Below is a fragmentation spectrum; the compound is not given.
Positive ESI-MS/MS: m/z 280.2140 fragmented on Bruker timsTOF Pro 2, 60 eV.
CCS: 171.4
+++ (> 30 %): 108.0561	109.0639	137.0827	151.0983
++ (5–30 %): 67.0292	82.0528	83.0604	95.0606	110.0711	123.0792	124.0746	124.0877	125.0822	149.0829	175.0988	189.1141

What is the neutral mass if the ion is [M+H]+? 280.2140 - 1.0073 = 279.2067 Da.
6 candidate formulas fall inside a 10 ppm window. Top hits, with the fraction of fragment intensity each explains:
C11H26FN5O2 -1.2 ppm, 0%
C14H25N5O +2.9 ppm, 92%
C12H30N3O2P -3.0 ppm, 4%
C13H29NO5 +7.7 ppm, 37%
Since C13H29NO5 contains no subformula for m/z 95.0606, and C14H25N5O yields C5H7N2+, the latter is preferred.
Of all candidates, C14H25N5O explains the product ions best (+2.9 ppm, RDBE 5).
Annotated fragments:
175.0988 C9H11N4+, loss of C5H15NO
151.0983 C7H11N4+, loss of C7H15NO
149.0829 C7H9N4+, loss of C7H17NO
137.0827 C6H9N4+, loss of C8H17NO
124.0746 C7H10NO+, loss of C7H16N4
110.0711 C5H8N3+, loss of C9H18N2O
109.0639 C7H9O+, loss of C7H17N5
108.0561 C5H6N3+, loss of C9H20N2O
95.0606 C5H7N2+, loss of C9H19N3O
Portions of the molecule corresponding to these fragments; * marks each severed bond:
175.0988 *C(CC)CN(*)c1cc(C)nc(N)n1
110.0711 *c1cc(C)nc(N)n1
108.0561 *c1cc(C)nc(N)n1
95.0606 *c1cc(C)nc(*)n1
The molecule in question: 4-[3-ethyl-4-(2-methoxyethyl)piperazin-1-yl]-6-methylpyrimidin-2-amine (C14H25N5O), SMILES CCC1CN(c2cc(C)nc(N)n2)CCN1CCOC.
